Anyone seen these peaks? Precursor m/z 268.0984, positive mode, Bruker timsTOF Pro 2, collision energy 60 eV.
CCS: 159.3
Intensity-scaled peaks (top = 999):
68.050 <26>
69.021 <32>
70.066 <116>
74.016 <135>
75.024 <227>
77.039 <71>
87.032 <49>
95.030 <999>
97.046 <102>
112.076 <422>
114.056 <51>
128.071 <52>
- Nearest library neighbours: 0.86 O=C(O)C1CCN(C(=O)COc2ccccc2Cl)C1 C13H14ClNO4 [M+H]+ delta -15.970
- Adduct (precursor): [M+H]+
- Neutral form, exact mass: 267.0907
- Formulas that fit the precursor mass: C13H14FNO4 (+1.6 ppm), C9H13N7OS (+3.3 ppm), C8H15ClFN5O2 (+4.8 ppm), C8H14F5NO3 (+6.5 ppm), C13H17NO3S (-6.7 ppm); 20 CHNOPSFCl formulas within 10 ppm
- So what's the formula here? C13H14FNO4
- Any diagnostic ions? 70.066 = pyrrolinium (proline/pyrrolidine immonium)
- Write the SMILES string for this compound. O=C(O)C1CCN(C(=O)COc2cccc(F)c2)C1
